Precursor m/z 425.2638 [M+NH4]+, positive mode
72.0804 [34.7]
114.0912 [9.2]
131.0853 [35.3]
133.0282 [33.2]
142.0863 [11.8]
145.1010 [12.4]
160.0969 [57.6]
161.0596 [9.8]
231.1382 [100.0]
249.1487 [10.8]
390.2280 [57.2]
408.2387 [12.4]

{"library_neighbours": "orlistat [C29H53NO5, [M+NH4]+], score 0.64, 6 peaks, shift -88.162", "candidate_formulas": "C16H34N5O5P (+0.5 ppm), C12H31F2N7O6 (-1.0 ppm), C20H35F2NO3S (-1.5 ppm), C22H33NO6 (-2.0 ppm), C13H32F3N7O2S (+2.3 ppm); 23 CHNOPSFCl formulas within 5 ppm", "formula": "C22H33NO6", "fragments": "408.2387 C22H34NO6+, 390.2280 C22H32NO5+, 231.1382 C15H19O2+, 160.0969 C7H14NO3+, 145.1010 C11H13+, 133.0282 C8H5O2+, 131.0853 C10H11+, 72.0804 C4H10N+", "diagnostic_ions": "72.0804 = valine immonium", "class": "Naphthofurans", "groups": "ester; lactone; amide; alcohol", "smiles": "CC(=O)NC(C(=O)OC1CCC(C)(C)C2CC=C3C(=O)OCC3(O)C12C)C(C)C", "name": "Berkedrimane B", "reported_from": "Penicillium solitum", "instrument": "Orbitrap ID-X", "collision_energy": "merged NCE 15/20/60"}
